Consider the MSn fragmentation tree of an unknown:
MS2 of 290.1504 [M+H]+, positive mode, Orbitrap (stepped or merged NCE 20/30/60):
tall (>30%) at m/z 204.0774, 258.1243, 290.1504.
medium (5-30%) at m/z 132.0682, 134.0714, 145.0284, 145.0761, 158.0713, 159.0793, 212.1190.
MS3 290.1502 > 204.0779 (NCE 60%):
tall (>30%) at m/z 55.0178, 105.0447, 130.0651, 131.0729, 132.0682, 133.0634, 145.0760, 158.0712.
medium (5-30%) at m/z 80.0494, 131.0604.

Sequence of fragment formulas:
C15H20N3O3+ -(C5H10O)-> C10H10N3O2+
formula: C15H19N3O3
smiles: COC1C2CC3CN(c4ncc(C)cc4[N+](=O)[O-])C1C3C2
